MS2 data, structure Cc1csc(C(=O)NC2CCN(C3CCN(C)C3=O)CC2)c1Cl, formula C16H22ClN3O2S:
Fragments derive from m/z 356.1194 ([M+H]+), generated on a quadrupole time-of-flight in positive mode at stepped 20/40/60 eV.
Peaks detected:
intense, > 30 %:
127.087 [C6H11N2O+],158.967 [C6H4ClOS+],181.134 [C10H17N2O+],356.120 [C16H23ClN3O2S+]
moderate, 5–30 %:
99.092 [C5H11N2+],110.097 [C7H12N+],285.083 [C13H18ClN2OS+]
faint, ≤ 5 %:
82.065 [C5H8N+],83.073 [C5H9N+],98.060 [C5H8NO+],99.068 [C5H9NO+],112.112 [C7H14N+],228.025 [C10H11ClNOS+],242.040 [C11H13ClNOS+]
Ion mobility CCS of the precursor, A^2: 183.1
